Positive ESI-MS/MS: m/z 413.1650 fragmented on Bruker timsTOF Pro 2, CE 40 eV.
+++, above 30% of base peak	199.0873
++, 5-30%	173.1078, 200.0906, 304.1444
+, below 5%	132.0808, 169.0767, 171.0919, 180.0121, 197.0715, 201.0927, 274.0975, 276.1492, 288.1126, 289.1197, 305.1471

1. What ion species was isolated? [M+H]+
2. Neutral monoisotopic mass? 412.1569
3. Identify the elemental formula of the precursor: C21H25N4O3S+
4. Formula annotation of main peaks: 304.1444 C19H18N3O+; 199.0873 C12H11N2O+; 173.1078 C11H13N2+
5. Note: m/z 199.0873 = C12H11N2O+
6. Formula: C21H24N4O3S
7. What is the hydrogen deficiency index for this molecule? 12
8. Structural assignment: Cc1cccc(-n2ncc(C(=O)Nc3cc(S(=O)(=O)N(C)C)ccc3C)c2C)c1
